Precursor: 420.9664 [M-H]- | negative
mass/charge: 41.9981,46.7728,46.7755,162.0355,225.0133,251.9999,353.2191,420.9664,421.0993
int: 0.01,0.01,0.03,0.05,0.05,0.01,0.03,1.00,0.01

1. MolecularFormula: C17H12BrFN2O3S
2. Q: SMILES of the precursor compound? O=C(Cc1ccc(Br)cc1)NS(=O)(=O)c1ccc(F)c2ncccc12
3. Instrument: Orbitrap ID-X
4. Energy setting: 20% (normalized)
